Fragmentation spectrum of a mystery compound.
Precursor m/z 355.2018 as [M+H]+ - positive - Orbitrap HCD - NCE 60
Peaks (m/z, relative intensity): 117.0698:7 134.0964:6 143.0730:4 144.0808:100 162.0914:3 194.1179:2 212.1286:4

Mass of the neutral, [M+H]+ basis: 355.2018 - 1.0073 = 354.1945 Da
Formula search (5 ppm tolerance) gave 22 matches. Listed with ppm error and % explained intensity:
C21H26N2O3 +0.5 ppm, 100%
C14H26N8OS -1.4 ppm, 100%
C18H27FN2O4 -2.7 ppm, 100%
C16H27ClN6O +2.9 ppm, 97%
C15H27N6O2P +3.4 ppm, 97%
Rather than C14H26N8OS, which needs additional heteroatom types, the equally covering C21H26N2O3 is selected (+0.5 ppm, RDBE 10).
The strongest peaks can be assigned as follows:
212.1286 C11H18NO3+, loss of C10H9N
144.0808 C10H10N+, loss of C11H17NO3
143.0730 C10H9N+, loss of C11H18NO3
134.0964 C9H12N+, loss of C12H15NO3
117.0698 C9H9+, loss of C12H18N2O3
The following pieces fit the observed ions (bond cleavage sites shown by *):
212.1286 *C1CC2C(CCC(O)C2C(=O)OC)CN1*
144.0808 *CCc1c(*)[nH]c2ccccc12
143.0730 *CCc1c(*)[nH]c2ccccc12
These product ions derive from COC(=O)C1C(O)CCC2CN3CCc4c([nH]c5ccccc45)C3CC21, molecular formula C21H26N2O3.
What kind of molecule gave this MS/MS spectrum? Alkaloids and derivatives > Yohimbine alkaloids
